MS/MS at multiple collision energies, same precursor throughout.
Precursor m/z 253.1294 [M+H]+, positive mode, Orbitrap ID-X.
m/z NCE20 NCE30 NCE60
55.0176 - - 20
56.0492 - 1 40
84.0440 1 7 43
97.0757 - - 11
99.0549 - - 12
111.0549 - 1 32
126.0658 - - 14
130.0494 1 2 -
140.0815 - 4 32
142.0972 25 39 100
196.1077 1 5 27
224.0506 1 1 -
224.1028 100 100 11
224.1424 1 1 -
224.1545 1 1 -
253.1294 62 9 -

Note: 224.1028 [C10H14N3O3+] is the top peak at low CE, replaced by 142.0972 [C6H12N3O+] once the energy is high.
Exercise: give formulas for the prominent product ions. 224.1028 C10H14N3O3+; 196.1077 C9H14N3O2+; 142.0972 C6H12N3O+; 140.0815 C6H10N3O+; 126.0658 C5H8N3O+; 111.0549 C5H7N2O+; 99.0549 C4H7N2O+; 97.0757 C5H9N2+
Composition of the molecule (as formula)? C11H16N4O3
Putative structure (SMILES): O=C1CC(C(=O)N2CCN3C(=O)NCC3C2)CN1
